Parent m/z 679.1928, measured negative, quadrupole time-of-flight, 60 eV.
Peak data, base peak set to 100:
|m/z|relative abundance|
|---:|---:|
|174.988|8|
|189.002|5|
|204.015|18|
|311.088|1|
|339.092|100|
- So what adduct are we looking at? [2M-H]-
- Molecular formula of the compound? C14H17FN4O3S
